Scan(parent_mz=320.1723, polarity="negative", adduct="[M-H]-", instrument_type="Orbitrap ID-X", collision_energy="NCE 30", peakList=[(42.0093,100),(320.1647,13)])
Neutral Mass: 321.1801
Formula: C15H23N5O3
Smiles: CCCCn1nnnc1NCc1ccc(OC)c(OC)c1OC
